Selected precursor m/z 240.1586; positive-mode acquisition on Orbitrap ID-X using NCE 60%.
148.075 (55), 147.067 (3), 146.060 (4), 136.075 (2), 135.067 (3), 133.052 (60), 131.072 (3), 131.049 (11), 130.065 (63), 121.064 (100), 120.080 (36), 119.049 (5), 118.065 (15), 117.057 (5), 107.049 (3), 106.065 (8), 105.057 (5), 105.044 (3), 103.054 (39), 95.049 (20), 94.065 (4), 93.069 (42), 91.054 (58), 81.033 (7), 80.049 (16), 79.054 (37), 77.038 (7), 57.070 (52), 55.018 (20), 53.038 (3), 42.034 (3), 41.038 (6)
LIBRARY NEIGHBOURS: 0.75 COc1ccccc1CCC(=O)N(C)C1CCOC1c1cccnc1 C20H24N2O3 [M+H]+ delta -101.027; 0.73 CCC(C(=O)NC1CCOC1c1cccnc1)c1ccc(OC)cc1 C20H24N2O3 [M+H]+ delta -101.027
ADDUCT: [M+H]+
CANDIDATE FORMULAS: C7H22N5O2P (+0.9 ppm), C11H23F2NS (-2.5 ppm), C6H18FN7O2 (+3.0 ppm), C13H21NO3 (-3.4 ppm); 5 CHNOPSFCl formulas within 5 ppm
FORMULA: C13H21NO3
CLASS: Benzyl alcohols
SMILES: CC(C)(C)NCC(O)c1ccc(O)c(CO)c1
NAME: Salbutamol
